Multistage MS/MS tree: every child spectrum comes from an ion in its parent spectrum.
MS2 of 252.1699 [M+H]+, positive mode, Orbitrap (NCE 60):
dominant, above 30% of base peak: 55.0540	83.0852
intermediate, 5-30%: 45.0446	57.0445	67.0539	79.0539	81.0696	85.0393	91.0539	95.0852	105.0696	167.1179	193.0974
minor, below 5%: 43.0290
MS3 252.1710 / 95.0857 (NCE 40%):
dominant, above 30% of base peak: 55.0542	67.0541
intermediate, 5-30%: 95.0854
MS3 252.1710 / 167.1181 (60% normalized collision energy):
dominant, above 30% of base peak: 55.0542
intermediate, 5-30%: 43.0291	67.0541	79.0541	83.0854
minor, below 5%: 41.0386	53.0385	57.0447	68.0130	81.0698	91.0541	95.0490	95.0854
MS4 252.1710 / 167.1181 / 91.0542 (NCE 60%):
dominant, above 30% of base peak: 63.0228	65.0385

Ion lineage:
C13H22N3O2+, minus C4H7NO gives C9H15N2O+
formula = C13H21N3O2
smiles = CC(C)NC(=O)Nc1cc(C2(C)CCCC2)on1
